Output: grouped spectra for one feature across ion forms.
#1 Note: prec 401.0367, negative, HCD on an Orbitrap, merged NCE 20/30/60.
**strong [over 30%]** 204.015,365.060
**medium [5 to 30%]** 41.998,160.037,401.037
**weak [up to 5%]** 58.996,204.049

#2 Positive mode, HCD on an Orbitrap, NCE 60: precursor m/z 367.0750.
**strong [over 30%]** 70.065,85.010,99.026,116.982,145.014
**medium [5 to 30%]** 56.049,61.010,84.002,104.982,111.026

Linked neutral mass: 366.0673 from 401.0367 as [M+Cl]-, 366.0677 from 367.0750 as [M+H]+
Question: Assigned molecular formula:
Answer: C14H17F3N2O2S2
Question: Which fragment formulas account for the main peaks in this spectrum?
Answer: from the [M+H]+ precursor, 145.014 C6H9S2+; 116.982 C4H5S2+; 99.026 C5H7S+; 85.010 C4H5S+; 70.065 C4H8N+
Question: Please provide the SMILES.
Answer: O=C(NCC1(O)CSCCSC1)Nc1ccc(C(F)(F)F)cc1
Question: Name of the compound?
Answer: 1-[(6-Hydroxy-1,4-dithiepan-6-yl)methyl]-3-[4-(trifluoromethyl)phenyl]urea
